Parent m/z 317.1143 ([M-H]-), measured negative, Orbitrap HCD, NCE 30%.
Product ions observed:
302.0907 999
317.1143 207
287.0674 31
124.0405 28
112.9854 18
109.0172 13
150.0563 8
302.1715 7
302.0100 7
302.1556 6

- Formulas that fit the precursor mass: C16H18N2O5 (0.0 ppm), C14H20F2N2O2S (+0.7 ppm), C22H16F2 (-1.4 ppm), C11H21F3N2O3S (-2.9 ppm), C9H15F5N6O (-3.7 ppm); 27 CHNOPSFCl formulas within 5 ppm
- Give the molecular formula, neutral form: C16H18N2O5
- What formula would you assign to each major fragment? 302.0907 C15H14N2O5-; 287.0674 C14H11N2O5-
- Losses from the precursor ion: CH3 (a methyl radical) to 302.0907
- how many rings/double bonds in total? 9
- Write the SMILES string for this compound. COc1ccc(CNC(=O)c2cc(=O)c(OC)c[nH]2)cc1OC
